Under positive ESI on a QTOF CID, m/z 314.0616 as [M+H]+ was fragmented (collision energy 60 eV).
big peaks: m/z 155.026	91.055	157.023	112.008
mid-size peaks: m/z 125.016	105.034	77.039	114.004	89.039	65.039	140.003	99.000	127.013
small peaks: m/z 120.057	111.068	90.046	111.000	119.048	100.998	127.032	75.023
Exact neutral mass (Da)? 313.0539
Annotated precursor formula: C14H17ClNO3S+
Peak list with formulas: 155.026 C8H8ClO+, 125.016 C7H6Cl+, 91.055 C7H7+
Which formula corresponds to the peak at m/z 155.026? C8H8ClO+
The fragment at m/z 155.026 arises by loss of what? C6H9NO2S
Diagnostic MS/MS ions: 125.016 = chlorobenzyl, 91.055 = benzyl/tropylium, 77.039 = phenyl
Predicted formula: C14H16ClNO3S
double_bond_equivalents: 7
Which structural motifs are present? methoxy, benzene ring, aryl chloride
What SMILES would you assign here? COc1ccc(CS(=O)Cc2nc(C)c(C)o2)c(Cl)c1
